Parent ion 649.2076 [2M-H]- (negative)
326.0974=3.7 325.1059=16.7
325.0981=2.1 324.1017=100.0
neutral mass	325.1081
formula	C16H20ClNO4
fragments	324.1017 C16H19ClNO4-
instrument	Bruker timsTOF Pro 2
collision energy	20 eV
ccs	248.9
